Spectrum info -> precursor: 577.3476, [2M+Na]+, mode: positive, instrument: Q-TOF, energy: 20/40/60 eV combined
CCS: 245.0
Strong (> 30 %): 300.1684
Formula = C15H23N3O2
Fragments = 300.1684 C15H23N3NaO2+
Groups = amide
Smiles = Cc1nc(C2(NC(=O)C3CCCCC3)CCCC2)no1
